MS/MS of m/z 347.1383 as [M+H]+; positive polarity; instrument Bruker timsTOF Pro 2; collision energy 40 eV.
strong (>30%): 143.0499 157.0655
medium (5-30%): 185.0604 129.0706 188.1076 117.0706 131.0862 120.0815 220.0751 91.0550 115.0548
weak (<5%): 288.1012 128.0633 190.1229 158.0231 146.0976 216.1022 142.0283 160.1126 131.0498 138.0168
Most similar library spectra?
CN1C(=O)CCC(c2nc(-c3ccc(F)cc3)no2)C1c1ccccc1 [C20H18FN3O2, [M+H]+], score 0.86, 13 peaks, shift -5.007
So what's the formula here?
C16H18F4N2O2
Assign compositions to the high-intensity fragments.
288.1012 C14H14F4NO+; 185.0604 C12H9O2+
Rings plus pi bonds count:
7
Q: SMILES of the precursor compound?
CN1C(=O)CCC(C(=O)NCC(F)(F)C(F)F)C1c1ccccc1
